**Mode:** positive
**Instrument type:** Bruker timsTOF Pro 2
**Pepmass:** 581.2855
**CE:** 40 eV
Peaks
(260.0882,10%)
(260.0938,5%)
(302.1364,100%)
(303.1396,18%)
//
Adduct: [2M+Na]+
Formula: C15H21NO4
Fragments: 302.1364 C15H21NNaO4+; 260.0882 C12H15NNaO4+
Smiles: COc1ccc(CC(=O)NCCC(=O)OC(C)C)cc1
